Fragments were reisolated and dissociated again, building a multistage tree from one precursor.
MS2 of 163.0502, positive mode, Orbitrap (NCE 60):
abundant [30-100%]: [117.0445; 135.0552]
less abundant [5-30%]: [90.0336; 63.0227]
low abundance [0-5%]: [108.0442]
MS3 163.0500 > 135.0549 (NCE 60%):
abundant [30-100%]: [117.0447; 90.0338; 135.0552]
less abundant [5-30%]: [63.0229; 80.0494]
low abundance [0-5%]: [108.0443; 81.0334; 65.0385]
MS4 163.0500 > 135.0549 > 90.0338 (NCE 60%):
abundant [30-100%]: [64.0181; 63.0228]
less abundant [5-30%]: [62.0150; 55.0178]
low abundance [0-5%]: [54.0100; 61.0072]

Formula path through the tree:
C8H7N2O2+ -(CO)-> C7H7N2O+ -(CH3NO)-> C6H4N+
1. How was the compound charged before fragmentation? [M+H]+
2. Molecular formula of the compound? C8H6N2O2
3. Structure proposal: O=C(O)c1ccc2[nH]ccc2n1
